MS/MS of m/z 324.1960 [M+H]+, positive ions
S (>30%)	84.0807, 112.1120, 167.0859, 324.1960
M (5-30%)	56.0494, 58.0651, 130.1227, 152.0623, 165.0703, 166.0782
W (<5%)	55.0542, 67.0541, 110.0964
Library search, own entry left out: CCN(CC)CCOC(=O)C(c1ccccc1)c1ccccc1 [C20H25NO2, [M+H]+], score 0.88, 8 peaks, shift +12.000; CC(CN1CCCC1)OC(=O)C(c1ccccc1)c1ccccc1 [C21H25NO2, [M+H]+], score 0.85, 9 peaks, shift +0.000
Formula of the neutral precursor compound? C21H25NO2
Q: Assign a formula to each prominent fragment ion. 167.0859 C13H11+; 165.0703 C13H9+; 112.1120 C7H14N+; 84.0807 C5H10N+; 56.0494 C3H6N+
Canonical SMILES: CCN1CCCC(OC(=O)C(c2ccccc2)c2ccccc2)C1
Name: piperidolate
Which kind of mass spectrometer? Orbitrap ID-X
CE: stepped or merged NCE 20/30/45/60
